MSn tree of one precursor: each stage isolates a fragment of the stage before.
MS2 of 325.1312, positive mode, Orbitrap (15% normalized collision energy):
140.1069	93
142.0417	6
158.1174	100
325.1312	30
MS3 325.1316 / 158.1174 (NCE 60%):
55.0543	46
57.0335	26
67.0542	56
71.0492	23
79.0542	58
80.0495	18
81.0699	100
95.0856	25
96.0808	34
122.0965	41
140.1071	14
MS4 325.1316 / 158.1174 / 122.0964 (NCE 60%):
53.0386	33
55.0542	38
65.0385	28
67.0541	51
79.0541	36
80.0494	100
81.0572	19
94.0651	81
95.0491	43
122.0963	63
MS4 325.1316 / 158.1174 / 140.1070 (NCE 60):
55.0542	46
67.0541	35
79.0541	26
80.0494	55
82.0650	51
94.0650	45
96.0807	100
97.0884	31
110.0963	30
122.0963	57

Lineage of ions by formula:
C16H22ClN2O3+, minus C8H6ClNO gives C8H16NO2+, minus H4O2 gives C8H12N+
C16H22ClN2O3+, minus C8H6ClNO gives C8H16NO2+, minus H2O gives C8H14NO+
1. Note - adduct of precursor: [M+H]+
2. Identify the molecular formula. C16H21ClN2O3
3. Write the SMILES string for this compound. O=C(O)CCC1CCCCN1C(=O)NCc1cccc(Cl)c1
4. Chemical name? 3-(1-{[(3-chlorophenyl)methyl]carbamoyl}piperidin-2-yl)propanoic acid
